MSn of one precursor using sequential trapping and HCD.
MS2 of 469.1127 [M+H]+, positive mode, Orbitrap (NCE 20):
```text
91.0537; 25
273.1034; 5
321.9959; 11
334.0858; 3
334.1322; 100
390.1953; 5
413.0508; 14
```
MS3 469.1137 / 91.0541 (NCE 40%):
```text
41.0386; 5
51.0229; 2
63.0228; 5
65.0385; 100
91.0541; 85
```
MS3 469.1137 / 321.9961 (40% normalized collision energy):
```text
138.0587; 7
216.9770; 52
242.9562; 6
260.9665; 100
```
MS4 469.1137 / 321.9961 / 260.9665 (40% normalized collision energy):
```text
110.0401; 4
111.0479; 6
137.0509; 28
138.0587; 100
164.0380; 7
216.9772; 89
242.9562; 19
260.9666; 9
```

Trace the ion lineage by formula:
C21H27BrFN2O4+, minus C14H20BrFN2O4 gives C7H7+
C21H27BrFN2O4+, minus C11H15 gives C10H12BrFN2O4+, minus C2H5O2 gives C8H7BrFN2O2+
{"formula": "C21H26BrFN2O4", "smiles": "CC(C)(C)OC(=O)Nc1cc(Br)c(NCC(O)COCc2ccccc2)cc1F"}
